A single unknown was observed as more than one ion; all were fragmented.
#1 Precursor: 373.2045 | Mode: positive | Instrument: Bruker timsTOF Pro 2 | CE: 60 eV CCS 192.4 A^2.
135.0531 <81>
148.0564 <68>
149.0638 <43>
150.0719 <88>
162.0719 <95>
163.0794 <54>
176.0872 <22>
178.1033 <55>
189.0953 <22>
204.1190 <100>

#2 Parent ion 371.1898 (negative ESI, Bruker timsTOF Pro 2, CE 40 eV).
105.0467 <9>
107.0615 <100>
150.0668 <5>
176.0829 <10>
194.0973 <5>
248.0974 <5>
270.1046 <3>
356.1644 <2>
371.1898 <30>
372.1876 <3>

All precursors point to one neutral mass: 372.1972 from 373.2045 as [M+H]+; 372.1971 from 371.1898 as [M-H]-.
{"formula": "C20H25FN4O2", "fragments": "from the [M+H]+ precursor, 204.1190 C13H15FN+, 178.1033 C11H13FN+, 162.0719 C10H9FN+, 150.0719 C9H9FN+, 148.0564 C9H7FN+", "smiles": "CC(NC(=O)c1n[nH]c2c1CCC2)c1cc(F)ccc1N1CCC(O)CC1"}
